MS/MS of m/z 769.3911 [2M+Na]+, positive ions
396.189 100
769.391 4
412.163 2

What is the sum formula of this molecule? C20H27N3O4
What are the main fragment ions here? 396.189 C20H27N3NaO4+
Which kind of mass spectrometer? Bruker timsTOF Pro 2
Which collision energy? 20 eV
CCS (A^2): 269.8
